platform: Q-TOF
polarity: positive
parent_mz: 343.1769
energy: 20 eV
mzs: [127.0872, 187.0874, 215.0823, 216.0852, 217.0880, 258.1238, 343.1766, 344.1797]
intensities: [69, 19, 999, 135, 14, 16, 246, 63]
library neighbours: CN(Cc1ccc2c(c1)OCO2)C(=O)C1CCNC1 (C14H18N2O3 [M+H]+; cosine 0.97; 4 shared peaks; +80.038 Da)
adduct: [M+H]+
formula: C18H22N4O3
groups: amide; lactam; methoxy; benzene ring; piperazine; pyrazole
name: 4-[3-(2-methoxyphenyl)-1-methyl-1H-pyrazole-4-carbonyl]-1,3-dimethylpiperazin-2-one
smiles: COc1ccccc1-c1nn(C)cc1C(=O)N1CCN(C)C(=O)C1C
